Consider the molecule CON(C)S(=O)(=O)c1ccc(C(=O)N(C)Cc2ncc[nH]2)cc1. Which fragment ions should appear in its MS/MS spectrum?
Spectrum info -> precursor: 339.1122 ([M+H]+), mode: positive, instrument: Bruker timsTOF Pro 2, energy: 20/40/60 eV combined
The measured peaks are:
76.0312	4	C6H4+
81.0454	24	C4H5N2+
104.0262	26
135.0688	43
144.0691	3
156.0691	7
215.1067	100
228.0335	4	C9H10NO4S+
259.0759	18	C10H15N2O4S+
339.1127	37	C14H19N4O4S+
